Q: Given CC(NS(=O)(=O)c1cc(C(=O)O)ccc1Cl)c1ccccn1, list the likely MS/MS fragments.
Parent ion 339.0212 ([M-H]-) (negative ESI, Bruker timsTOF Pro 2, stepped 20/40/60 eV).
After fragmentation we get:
<peaks>
  <p Mz="63.9627" int="68" ion="O2S-"/>
  <p Mz="77.9652" int="25" ion="NO2S-"/>
  <p Mz="79.9812" int="38" ion="H2NO2S-"/>
  <p Mz="185.0387" int="145" ion="C7H9N2O2S-"/>
  <p Mz="189.9735" int="378" ion="C6H5ClNO2S-"/>
  <p Mz="259.0554" int="137" ion="C13H11N2O2S-"/>
  <p Mz="295.0320" int="999" ion="C13H12ClN2O2S-"/>
  <p Mz="339.0222" int="271" ion="C14H12ClN2O4S-"/>
</peaks>
